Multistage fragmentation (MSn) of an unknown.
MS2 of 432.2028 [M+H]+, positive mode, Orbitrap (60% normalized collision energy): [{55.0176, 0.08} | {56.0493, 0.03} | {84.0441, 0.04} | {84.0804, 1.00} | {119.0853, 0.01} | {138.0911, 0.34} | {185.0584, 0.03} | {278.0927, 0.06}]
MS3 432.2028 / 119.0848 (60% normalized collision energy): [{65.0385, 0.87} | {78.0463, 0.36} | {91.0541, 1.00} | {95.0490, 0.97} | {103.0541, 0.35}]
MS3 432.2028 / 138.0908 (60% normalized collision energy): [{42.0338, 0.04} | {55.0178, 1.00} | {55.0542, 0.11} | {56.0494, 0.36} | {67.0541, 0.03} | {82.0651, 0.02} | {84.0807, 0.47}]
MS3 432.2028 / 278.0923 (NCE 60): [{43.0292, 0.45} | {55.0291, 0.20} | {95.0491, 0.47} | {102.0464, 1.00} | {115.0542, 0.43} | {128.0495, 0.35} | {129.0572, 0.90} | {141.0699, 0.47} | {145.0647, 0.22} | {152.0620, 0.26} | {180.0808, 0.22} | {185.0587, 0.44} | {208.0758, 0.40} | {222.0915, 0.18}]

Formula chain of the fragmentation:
C24H26N5O3+, minus C16H14N4O2 gives C8H12NO+
C24H26N5O3+, minus C8H14N2O gives C16H12N3O2+
- MolecularFormula: C24H25N5O3
- Give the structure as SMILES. C=CC(=O)N1CCCC(n2nc(-c3ccc(Oc4ccccc4)cc3)c(C(N)=O)c2N)C1
- Name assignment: Btk inhibitor 2
